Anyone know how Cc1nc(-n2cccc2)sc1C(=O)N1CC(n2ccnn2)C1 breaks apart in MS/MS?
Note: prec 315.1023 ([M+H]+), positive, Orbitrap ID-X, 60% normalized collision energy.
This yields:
strong (>30%): 163.0324 122.0057 110.0057 191.0275 70.9947 119.0602 93.0445
medium (5-30%): 123.0135 104.0492 232.0544 72.0026 69.9869
